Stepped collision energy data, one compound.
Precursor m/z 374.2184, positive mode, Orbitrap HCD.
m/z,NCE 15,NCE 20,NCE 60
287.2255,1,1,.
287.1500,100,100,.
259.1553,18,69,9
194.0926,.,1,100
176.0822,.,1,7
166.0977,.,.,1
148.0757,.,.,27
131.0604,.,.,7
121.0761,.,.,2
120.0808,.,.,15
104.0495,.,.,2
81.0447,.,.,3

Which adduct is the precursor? [M+H]+. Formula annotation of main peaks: 287.1500 C15H19N4O2+, 259.1553 C14H19N4O+, 148.0757 C9H10NO+, 120.0808 C8H10N+. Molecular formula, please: C19H27N5O3. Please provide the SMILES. O=C(C1CCCCN1C(=O)c1ccc(N2CCCC2)nn1)N1CCOCC1.
